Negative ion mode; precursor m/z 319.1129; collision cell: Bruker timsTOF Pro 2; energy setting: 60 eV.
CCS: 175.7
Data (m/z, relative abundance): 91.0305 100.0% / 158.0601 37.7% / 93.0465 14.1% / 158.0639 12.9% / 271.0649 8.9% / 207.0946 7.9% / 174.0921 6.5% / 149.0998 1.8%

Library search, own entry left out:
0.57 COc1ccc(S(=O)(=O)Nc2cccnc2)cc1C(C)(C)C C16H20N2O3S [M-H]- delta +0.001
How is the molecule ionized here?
[M-H]-
Formulas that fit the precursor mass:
C16H20N2O3S (+2.2 ppm), C13H19ClF2N4O (-4.3 ppm), C10H21N6O2PS (+5.5 ppm), C13H18F2N2O5 (+5.6 ppm), C13H16N6O4 (-9.8 ppm); 57 CHNOPSFCl formulas within 10 ppm
Which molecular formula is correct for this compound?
C16H20N2O3S
Structure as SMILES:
COc1ccc(C(C)(C)C)cc1S(=O)(=O)Nc1ccccn1
